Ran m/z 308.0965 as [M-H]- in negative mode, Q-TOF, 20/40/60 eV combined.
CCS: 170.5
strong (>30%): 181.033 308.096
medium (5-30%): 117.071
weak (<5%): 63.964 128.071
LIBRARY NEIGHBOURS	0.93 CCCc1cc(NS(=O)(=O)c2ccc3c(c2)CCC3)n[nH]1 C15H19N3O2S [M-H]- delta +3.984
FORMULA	C15H19NO4S
PRECURSOR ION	C15H18NO4S-
SMILES	CC1CCC(C(=O)O)N1S(=O)(=O)C1CC1c1ccccc1
